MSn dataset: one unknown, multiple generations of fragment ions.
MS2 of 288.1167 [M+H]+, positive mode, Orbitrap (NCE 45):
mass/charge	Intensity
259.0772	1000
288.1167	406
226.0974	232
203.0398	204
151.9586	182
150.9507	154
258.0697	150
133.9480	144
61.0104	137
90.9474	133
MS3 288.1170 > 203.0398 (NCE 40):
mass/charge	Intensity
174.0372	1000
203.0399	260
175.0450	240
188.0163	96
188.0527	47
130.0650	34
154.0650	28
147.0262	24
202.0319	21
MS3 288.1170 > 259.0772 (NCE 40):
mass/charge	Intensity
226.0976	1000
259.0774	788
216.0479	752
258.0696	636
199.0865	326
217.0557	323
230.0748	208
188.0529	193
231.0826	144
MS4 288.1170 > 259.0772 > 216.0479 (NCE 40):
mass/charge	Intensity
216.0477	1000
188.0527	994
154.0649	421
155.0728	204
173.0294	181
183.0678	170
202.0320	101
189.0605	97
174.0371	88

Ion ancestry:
C15H18N3OS+ -(C2H5)-> C13H13N3OS+ -(CH3N2)-> C12H10NOS+
- Neutral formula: C15H17N3OS
- In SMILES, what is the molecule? C1C(=O)N(C)c2ccc(-c3nc(NCC)sc3C)cc21
